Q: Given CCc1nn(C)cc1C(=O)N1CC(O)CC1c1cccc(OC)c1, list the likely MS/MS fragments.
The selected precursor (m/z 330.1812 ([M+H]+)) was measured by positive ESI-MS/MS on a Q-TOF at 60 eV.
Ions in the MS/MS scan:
MZ, INTENSITY, Ion
137.071, 100, C7H9N2O+
109.076, 35, C6H9N2+
82.029, 31, C4H4NO+
92.049, 14, C6H6N+
79.054, 13, C6H7+
122.047, 12, C6H6N2O+
120.057, 11, C6H6N3+
144.057, 10, C8H6N3+
91.054, 10, C7H7+
83.060, 8, C4H7N2+
103.054, 8, C8H7+
105.070, 8, C8H9+
170.118, 7, 
127.055, 7, C10H7+
77.038, 5, C6H5+
Ion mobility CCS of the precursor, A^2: 178.3
